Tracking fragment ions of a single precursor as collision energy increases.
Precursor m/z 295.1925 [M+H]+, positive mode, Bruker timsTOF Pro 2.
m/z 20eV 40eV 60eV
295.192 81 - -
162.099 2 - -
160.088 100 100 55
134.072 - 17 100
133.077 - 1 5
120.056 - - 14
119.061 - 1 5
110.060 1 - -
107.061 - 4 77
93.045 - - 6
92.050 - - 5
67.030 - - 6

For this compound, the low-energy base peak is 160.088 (C9H10N3+) and the high-energy base peak is 134.072 (C7H8N3+).
- Fragment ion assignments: 160.088 C9H10N3+; 134.072 C7H8N3+
- Molecular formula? C18H22N4
- 2D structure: CCc1cccc(C)c1NCc1cn2c(C)cc(C)nc2n1
